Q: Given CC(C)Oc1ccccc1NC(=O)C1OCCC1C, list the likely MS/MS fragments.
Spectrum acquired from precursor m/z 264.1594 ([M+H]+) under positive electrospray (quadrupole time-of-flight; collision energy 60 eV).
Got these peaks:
peaks:
  65.0393: 9
  80.0501: 100
  85.0654: 67
  92.0502: 36
  93.0342: 15
  108.0447: 19
  110.0604: 23
  120.0450: 20
